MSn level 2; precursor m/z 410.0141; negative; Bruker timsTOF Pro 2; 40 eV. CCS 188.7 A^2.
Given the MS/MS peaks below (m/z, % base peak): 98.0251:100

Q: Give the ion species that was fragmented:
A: [M-H]-
Q: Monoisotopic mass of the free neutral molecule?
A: 411.0211
Q: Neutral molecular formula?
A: C17H15Cl2N3O3S
Q: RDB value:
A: 11
Q: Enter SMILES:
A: O=C(CCCN1C(=O)CCC1=O)Nc1nc(-c2cc(Cl)ccc2Cl)cs1
